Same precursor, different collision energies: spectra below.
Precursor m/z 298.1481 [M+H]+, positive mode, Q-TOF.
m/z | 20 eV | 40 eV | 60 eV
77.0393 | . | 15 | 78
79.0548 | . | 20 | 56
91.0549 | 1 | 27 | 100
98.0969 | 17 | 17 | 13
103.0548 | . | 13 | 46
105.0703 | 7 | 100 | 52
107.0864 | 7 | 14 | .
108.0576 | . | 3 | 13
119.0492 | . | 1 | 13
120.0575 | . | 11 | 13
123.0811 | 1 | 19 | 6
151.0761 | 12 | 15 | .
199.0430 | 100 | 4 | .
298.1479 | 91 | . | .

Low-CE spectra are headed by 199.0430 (C9H11O3S+); high-CE spectra are headed by 91.0549 (C7H7+).
Question: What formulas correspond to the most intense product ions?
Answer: 199.0430 C9H11O3S+; 123.0811 C8H11O+; 120.0575 C8H8O+; 119.0492 C8H7O+; 107.0864 C8H11+; 105.0703 C8H9+; 103.0548 C8H7+; 98.0969 C6H12N+
Question: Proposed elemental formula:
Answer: C15H23NO3S
Question: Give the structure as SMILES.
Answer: COc1cc(C)c(C)cc1S(=O)(=O)N1CCCCCC1
